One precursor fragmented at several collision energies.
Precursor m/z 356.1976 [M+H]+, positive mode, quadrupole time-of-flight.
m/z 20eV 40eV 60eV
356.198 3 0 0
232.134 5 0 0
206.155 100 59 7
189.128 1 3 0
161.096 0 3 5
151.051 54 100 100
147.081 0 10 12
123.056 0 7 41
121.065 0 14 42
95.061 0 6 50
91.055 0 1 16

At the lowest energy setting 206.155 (C13H20NO+) is the base peak; at the highest, 151.051 (C7H7N2O2+) is.
{"formula": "C20H25N3O3", "smiles": "COc1cccc(CC2CCN(C(=O)Nc3cccn(C)c3=O)CC2)c1", "name": "4-[(3-methoxyphenyl)methyl]-N-(1-methyl-2-oxo-1,2-dihydropyridin-3-yl)piperidine-1-carboxamide"}
